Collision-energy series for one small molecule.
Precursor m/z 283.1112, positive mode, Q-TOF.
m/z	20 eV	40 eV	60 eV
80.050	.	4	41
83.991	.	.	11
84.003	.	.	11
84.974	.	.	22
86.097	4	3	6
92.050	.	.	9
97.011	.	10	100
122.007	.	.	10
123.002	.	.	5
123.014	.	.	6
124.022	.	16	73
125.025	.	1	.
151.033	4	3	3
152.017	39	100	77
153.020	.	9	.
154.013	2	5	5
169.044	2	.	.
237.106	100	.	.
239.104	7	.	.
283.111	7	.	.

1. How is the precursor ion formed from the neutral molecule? [M+H]+
2. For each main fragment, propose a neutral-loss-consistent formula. 237.106 C12H17N2OS+, 152.017 C7H6NOS+, 124.022 C6H6NS+, 83.991 C3H2NS+
3. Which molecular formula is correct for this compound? C13H18N2O3S
4. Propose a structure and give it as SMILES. CCCC(C)(NC(=O)c1csc(C2CC2)n1)C(=O)O
